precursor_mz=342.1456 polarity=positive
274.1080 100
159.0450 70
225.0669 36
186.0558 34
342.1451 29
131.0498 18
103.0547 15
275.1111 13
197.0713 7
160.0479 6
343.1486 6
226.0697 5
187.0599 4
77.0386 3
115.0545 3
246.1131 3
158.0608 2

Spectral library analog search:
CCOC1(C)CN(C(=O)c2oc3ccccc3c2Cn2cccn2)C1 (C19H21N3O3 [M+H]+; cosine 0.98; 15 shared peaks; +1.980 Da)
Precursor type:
[M+H]+
Uncharged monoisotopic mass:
341.1376
Suggest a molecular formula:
C18H19N3O4
Which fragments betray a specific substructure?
77.0386 = phenyl
Tentative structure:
COCC1(O)CN(C(=O)c2oc3ccccc3c2Cn2cccn2)C1
Q: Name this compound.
3-(methoxymethyl)-1-{3-[(1H-pyrazol-1-yl)methyl]-1-benzofuran-2-carbonyl}azetidin-3-ol
Instrument:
Bruker timsTOF Pro 2
Energy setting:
stepped 20/40/60 eV
Collision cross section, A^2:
181.8
